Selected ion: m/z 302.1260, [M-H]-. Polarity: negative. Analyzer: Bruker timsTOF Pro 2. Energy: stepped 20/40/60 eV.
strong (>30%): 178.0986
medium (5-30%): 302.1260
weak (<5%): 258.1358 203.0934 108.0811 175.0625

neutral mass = 303.1331
precursor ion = C14H16N5O3-
fragments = 258.1358 C13H16N5O-; 178.0986 C9H12N3O-
formula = C14H17N5O3
smiles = O=C(O)Cn1ccc(NC(=O)c2ccnn2CC2CCC2)n1
